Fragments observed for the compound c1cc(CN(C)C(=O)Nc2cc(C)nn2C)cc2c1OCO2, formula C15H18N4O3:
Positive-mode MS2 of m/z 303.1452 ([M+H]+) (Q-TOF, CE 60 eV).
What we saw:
s, > 30 % | 77.0392 [C6H5+],135.0444 [C8H7O2+],138.0665 [C6H8N3O+]
m, 5–30 % | 69.0454 [C3H5N2+],79.0546 [C6H7+],83.0245 [C3H3N2O+],95.0606 [C5H7N2+],105.0339 [C7H5O+],110.0717 [C5H8N3+],122.0353 [C5H4N3O+],123.0432 [C7H7O2+]
w, ≤ 5 % | 83.0610 [C4H7N2+]
Ion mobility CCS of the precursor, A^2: 171.3
